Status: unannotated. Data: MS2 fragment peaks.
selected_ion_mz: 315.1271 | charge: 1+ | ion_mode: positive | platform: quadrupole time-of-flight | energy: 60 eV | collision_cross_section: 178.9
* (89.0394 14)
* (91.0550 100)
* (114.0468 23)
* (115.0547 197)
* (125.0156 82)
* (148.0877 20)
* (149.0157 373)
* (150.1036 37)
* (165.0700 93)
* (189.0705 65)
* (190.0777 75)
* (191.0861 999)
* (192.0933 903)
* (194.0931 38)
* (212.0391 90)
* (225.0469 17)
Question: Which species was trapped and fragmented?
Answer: [M+H]+
Question: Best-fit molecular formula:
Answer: C18H19ClN2O
Question: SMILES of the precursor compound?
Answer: C(N)CC(=O)N1Cc2cc(Cl)ccc2CC1c1ccccc1
